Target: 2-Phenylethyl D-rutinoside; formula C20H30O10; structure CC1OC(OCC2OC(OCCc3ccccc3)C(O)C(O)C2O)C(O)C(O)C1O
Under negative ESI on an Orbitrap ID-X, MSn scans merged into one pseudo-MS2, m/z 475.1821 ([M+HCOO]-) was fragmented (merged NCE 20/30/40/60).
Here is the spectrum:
strong (>30%): 59.014 163.061 101.024
medium (5-30%): 73.029 205.071 44.998 55.019 103.040 89.024 429.175 115.040 87.009 119.035 71.014 131.035 143.035
